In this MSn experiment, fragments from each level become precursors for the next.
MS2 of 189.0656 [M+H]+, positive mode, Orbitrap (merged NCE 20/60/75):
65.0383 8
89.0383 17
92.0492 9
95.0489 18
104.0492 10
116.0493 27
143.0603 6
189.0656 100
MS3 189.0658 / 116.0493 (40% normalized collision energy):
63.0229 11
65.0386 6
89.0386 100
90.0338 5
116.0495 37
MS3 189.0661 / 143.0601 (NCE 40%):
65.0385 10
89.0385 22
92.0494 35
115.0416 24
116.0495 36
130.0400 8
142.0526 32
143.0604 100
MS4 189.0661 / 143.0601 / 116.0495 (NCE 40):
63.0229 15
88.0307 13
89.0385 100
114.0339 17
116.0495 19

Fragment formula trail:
C10H9N2O2+, minus CH2O2 gives C9H7N2+, minus CHN gives C8H6N+
Formula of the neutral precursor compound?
C10H8N2O2
Suggested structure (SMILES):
O=C(O)c1cn(-c2ccccc2)cn1
Name:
1-Phenyl-1H-imidazole-4-carboxylic acid
